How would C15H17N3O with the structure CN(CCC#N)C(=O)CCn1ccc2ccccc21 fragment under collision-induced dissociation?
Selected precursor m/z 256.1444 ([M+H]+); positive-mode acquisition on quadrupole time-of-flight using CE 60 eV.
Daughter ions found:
MZ	77.039	102.047	103.055	111.056	128.050	130.066
rel_int	556	47	562	35	142	1000
